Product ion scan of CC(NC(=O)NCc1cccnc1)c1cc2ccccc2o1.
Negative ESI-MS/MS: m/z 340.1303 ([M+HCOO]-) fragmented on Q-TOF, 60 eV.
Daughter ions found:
160.077, Intensität 0.402
120.044, Intensität 0.065
119.050, Intensität 1.000
117.034, Intensität 0.137
96.033, Intensität 0.167
